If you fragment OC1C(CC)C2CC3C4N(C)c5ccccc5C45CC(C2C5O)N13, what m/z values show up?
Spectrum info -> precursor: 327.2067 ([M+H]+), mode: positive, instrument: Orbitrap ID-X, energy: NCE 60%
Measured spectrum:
80.049 (200), 108.081 (134, C7H10N+), 110.096 (214), 132.081 (119, C9H10N+), 144.081 (999, C10H10N+), 146.097 (124, C10H12N+), 157.089 (189, C11H11N+), 158.097 (970, C11H12N+), 168.081 (119, C12H10N+), 170.097 (199, C12H12N+), 182.097 (366, C13H12N+), 184.113 (207, C13H14N+), 194.097 (277, C14H12N+), 195.105 (119, C14H13N+), 196.113 (120, C14H14N+), 208.113 (126, C15H14N+), 210.128 (331, C15H16N+), 220.113 (174, C16H14N+), 239.155 (150, C16H19N2+), 327.208 (378, C20H27N2O2+)
